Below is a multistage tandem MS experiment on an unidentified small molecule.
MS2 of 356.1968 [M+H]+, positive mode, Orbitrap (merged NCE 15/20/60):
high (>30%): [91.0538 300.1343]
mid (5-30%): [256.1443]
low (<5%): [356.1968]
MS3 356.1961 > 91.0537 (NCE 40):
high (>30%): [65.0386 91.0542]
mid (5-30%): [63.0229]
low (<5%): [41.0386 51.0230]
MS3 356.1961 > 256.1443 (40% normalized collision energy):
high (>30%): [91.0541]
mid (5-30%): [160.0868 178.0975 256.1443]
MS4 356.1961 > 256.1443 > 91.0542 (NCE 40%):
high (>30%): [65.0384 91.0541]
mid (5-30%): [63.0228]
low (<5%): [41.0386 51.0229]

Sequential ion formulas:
C20H26N3O3+ -(C13H19N3O3)-> C7H7+
C20H26N3O3+ -(C5H8O2)-> C15H18N3O+ -(C8H11N3O)-> C7H7+
Formula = C20H25N3O3
Smiles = CC(C)(C)n1nc(C2CCC(=O)C2)cc1NC(=O)OCc1ccccc1
